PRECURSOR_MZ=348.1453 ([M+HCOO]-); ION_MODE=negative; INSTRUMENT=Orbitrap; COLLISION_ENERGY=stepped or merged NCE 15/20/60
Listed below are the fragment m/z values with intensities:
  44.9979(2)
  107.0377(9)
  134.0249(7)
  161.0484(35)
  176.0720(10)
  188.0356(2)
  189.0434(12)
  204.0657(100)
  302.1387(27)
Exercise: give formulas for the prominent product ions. 302.1387 C17H20NO4-, 189.0434 C10H7NO3-, 161.0484 C9H7NO2-
Calculated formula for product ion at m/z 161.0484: C9H7NO2-
Which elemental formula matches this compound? C17H21NO4
Best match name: N-(4-methoxyphenyl)-2-oxo-1-oxaspiro[4.5]decane-4-carboxamide
Assigned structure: COc1ccc(NC(=O)C2CC(=O)OC23CCCCC3)cc1
